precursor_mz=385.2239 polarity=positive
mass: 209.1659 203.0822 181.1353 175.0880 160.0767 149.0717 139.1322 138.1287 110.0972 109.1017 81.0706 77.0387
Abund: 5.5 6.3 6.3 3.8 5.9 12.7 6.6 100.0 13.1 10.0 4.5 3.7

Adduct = [M+H]+
Candidate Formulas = C20H36Cl2F2 (+1.1 ppm), C21H28N4O3 (+1.3 ppm), C26H28N2O (-9.2 ppm); 58 CHNOPSFCl formulas within 10 ppm
Formula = C21H28N4O3
Smiles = N1(C(=O)CCc2nc(-c3ccc(OC)cc3)no2)CCC2(CCNCC2)CC1
Instrument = Bruker timsTOF Pro 2
Collision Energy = 60 eV
Ccs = 190.1
